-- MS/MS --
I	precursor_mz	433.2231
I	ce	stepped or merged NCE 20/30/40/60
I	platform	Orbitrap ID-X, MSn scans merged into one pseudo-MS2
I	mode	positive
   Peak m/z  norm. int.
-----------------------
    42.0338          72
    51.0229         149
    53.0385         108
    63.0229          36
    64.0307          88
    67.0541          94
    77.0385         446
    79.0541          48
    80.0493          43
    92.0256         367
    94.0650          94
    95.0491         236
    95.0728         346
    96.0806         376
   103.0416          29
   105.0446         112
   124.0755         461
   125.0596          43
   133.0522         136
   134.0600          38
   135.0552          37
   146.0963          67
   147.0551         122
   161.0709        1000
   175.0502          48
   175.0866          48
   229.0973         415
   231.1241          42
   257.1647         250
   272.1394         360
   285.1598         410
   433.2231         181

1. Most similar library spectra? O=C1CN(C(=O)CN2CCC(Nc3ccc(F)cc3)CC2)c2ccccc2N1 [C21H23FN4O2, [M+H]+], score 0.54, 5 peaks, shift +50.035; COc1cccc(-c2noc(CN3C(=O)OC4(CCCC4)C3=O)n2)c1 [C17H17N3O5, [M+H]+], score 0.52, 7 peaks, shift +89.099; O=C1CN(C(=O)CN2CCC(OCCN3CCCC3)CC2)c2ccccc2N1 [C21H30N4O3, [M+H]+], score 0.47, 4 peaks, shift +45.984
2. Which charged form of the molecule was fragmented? [M+H]+
3. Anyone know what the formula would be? C25H28N4O3
4. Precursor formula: C25H29N4O3+
5. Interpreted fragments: 161.0709 C9H9N2O+; 124.0755 C7H10NO+; 77.0385 C6H5+
6. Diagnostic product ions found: 77.0385 = phenyl
7. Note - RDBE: 14
8. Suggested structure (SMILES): N(C(=O)CN1CCC(c2nc(-c3ccc(OC)cc3)no2)CC1)c1ccc2c(c1)CCC2
